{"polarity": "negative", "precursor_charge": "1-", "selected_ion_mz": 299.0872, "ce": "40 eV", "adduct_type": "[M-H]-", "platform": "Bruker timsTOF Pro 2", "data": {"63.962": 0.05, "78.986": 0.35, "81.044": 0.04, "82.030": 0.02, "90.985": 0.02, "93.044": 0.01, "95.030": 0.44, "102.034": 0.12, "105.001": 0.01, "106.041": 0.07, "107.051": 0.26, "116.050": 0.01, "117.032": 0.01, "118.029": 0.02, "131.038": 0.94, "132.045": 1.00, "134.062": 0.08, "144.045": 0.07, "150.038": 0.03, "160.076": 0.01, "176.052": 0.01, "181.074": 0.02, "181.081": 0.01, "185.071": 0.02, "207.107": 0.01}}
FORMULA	C13H17FN2O3S
RDBE	6
SMILES	Fc1ccccc1CNC(=O)CN1CCS(=O)(=O)CC1
